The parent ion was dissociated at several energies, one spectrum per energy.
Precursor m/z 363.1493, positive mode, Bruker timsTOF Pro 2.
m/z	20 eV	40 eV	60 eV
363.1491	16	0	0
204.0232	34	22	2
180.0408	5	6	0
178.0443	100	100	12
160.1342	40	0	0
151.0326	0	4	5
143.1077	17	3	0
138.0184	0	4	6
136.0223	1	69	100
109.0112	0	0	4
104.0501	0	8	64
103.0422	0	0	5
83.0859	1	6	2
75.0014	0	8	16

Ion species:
[M+H]+
Top-ranked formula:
C17H22N4O3S
Deduced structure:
CCC(CC)(CC(=O)OC)NC(=O)Nc1nc(-c2ccccc2)ns1
